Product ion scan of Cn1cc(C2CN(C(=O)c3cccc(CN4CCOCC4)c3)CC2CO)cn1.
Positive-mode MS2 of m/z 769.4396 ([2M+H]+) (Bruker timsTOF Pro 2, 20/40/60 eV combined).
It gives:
119.050 (6), 204.103 (3), 298.156 (9), 385.225 (100)
Collision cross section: 275.9
